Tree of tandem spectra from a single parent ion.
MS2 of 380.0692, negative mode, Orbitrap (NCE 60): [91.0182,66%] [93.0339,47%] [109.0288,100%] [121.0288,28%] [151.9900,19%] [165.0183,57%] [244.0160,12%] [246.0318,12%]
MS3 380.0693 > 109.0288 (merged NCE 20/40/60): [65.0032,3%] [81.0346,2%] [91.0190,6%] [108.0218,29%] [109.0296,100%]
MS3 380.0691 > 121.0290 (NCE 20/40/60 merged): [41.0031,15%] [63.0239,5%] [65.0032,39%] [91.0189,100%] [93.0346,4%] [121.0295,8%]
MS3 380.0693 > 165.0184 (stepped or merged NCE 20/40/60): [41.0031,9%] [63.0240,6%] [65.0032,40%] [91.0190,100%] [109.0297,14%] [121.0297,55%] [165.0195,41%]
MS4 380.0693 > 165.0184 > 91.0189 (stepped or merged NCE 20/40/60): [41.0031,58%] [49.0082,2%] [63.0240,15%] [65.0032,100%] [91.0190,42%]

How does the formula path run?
C21H15ClNO4- -(C15H10ClNO2)-> C6H5O2-
C21H15ClNO4- -(C14H10ClNO2)-> C7H5O2-
How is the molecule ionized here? [M-H]-. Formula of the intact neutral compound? C21H16ClNO4. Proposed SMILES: O=C(Nc1ccc(Cl)cc1C(O)c1ccccc1)c1ccc2c(c1)OCO2.
